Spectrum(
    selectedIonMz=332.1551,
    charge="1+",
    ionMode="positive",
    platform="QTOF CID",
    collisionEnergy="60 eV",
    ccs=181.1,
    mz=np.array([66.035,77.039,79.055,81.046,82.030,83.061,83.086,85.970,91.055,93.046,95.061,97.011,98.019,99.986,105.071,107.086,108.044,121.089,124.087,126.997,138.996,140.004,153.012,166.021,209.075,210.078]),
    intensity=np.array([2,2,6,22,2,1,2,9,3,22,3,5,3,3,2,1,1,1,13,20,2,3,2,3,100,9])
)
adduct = [M+H]+
neutral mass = 331.1467
formula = C16H21N5OS
smiles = CN(Cc1cnccn1)C(=O)Nc1ncc(C2CCCCC2)s1
